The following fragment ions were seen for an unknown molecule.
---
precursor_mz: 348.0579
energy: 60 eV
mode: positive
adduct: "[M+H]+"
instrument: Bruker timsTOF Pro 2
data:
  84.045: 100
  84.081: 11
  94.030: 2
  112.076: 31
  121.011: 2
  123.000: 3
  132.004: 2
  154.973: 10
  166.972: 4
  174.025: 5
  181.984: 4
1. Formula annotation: C16H14ClN3O2S
2. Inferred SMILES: CCN1CC(c2nc(-c3sc4ccccc4c3Cl)no2)CC1=O
3. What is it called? 4-[3-(3-chloro-1-benzothiophen-2-yl)-1,2,4-oxadiazol-5-yl]-1-ethylpyrrolidin-2-one
